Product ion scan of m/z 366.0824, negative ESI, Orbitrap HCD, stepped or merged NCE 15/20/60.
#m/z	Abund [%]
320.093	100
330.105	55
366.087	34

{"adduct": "[M+Cl]-", "neutral_mass": "331.1132", "formula": "C17H15F2N3O2", "precursor_ion": "C17H15ClF2N3O2-", "smiles": "CC(NC(=O)c1ccc2cncn2c1)c1cccc(OC(F)F)c1"}
